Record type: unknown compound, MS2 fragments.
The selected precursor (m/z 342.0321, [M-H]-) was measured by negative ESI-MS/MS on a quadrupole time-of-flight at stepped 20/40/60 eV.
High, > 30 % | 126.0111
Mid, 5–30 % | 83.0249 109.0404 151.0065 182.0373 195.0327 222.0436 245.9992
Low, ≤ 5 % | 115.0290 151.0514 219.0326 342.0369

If [M-H]- is correct, the neutral compound is 342.0321 + 1.0073 = 343.0394 Da.
My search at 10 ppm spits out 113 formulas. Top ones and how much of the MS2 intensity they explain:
C13H14ClN3O4S +0.1 ppm, 100%
C10H8F2N7O3P -0.2 ppm, 100%
C12H14N3O5PS +0.6 ppm, 100%
C11H8ClF2N7O2 -0.7 ppm, 100%
Coverage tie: C13H14ClN3O4S and C10H8F2N7O3P. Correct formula C13H14ClN3O4S, mass error +0.1 ppm, RDBE 8.
Diagnostic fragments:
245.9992 C9H9ClNO3S-, loss of C4H4N2O
182.0373 C9H9ClNO-, loss of C4H4N2O3S
126.0111 C6H5ClN-, loss of C7H8N2O4S
83.0249 C3H3N2O-, loss of C10H10ClNO3S
These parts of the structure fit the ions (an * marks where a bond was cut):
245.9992 *S(=O)(=O)C(C)C(=O)Nc1ccc(Cl)cc1
182.0373 *C(C)C(=O)Nc1ccc(Cl)cc1
126.0111 *Nc1ccc(Cl)cc1
83.0249 *c1noc(C)n1
The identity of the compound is Cc1nc(CS(=O)(=O)C(C)C(=O)Nc2ccc(Cl)cc2)no1, formula C13H14ClN3O4S.
